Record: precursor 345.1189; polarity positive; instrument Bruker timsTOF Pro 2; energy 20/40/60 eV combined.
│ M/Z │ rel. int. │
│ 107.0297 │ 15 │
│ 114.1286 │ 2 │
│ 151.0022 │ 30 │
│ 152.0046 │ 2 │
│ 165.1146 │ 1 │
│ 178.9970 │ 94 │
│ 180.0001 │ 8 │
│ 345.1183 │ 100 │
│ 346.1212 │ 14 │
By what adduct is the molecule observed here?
[M+H]+
Monoisotopic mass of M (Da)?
344.1107
Write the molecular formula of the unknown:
C17H17FN4OS
Translate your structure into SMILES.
CC(C)c1nnc2n1CCN(C(=O)c1cc3c(F)cccc3s1)C2
